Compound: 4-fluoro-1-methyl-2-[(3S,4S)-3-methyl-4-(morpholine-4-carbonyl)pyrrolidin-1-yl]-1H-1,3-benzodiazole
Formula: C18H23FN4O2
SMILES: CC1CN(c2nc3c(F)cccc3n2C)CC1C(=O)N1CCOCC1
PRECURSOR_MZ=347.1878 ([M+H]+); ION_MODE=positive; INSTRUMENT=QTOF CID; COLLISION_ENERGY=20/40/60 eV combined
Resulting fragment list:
mz,intensity,formula
178.0782,82,C9H9FN3+
192.0575,130,
201.0821,26,C12H10FN2+
215.0986,33,C13H12FN2+
216.0949,26,C12H11FN3+
226.0787,33,C13H9FN3+
227.0859,36,
232.1252,48,C13H15FN3+
242.1097,140,C14H13FN3+
244.0891,21,C13H11FN3O+
245.0959,23,
260.1206,906,C14H15FN3O+
347.1897,999,C18H24FN4O2+
CCS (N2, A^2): 178.8
